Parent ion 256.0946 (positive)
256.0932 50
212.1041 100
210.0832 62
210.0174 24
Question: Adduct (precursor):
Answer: [M+Na]+
Question: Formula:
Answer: C13H15NO3
Question: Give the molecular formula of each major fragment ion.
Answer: 212.1041 C12H15NNaO+
Question: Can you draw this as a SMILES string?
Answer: CN1CCC(Cc2ccccc2)(C(=O)O)C1=O
Question: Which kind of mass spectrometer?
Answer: Orbitrap ID-X
Question: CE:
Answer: 30% (normalized)
